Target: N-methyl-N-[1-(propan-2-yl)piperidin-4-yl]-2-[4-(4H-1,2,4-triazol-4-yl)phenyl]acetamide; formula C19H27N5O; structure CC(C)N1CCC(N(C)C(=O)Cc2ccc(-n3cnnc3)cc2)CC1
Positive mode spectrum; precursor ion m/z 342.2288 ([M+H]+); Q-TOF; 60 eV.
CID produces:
70.0657:2% C4H8N+
77.0388:3% C6H5+
82.0658:14% C5H8N+
84.0816:100% C5H10N+
89.0392:2% C7H5+
104.0499:10%
126.1283:82% C8H16N+
131.0613:50%
158.0725:21% C9H8N3+
159.0794:13% C11H11O+
186.0666:14% C10H8N3O+
217.1092:7% C11H13N4O+
